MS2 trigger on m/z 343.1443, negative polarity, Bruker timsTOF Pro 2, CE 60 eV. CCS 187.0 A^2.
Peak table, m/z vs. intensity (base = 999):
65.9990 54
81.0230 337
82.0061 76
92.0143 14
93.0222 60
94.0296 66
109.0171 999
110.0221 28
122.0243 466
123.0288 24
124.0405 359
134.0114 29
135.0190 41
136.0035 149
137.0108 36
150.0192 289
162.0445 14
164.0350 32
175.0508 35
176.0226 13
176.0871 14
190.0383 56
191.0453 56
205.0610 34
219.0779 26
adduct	[M-H]-
formula	C19H21FN2O3
fragments	190.0383 C9H6N2O3-, 150.0192 C7H4NO3-, 136.0035 C6H2NO3-, 124.0405 C6H6NO2-, 122.0243 C6H4NO2-, 109.0171 C5H3NO2-, 94.0296 C5H4NO-, 93.0222 C5H3NO-
smiles	COc1cc(=O)[nH]cc1C(=O)NC1(C(C)(C)c2ccc(F)cc2)CC1
name	N-{1-[2-(4-fluorophenyl)propan-2-yl]cyclopropyl}-4-methoxy-6-oxo-1,6-dihydropyridine-3-carboxamide
